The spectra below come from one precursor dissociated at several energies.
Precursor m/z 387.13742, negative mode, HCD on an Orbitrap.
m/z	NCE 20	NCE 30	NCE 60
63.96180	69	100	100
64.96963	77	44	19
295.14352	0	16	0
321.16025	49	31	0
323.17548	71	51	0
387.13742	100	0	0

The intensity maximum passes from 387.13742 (C20H23N2O4S-) at low energy to 63.96180 (O2S-) at high energy.
ADDUCT	[M-H]-
FRAGMENTS	323.17548 C20H23N2O2-; 321.16025 C20H21N2O2-; 295.14352 C18H19N2O2-; 64.96963 HO2S-; 63.96180 O2S-
FORMULA	C20H24N2O4S
SMILES	COc1ccc(CCC(=O)Nc2ccc(N3CCCCS3(=O)=O)cc2)cc1
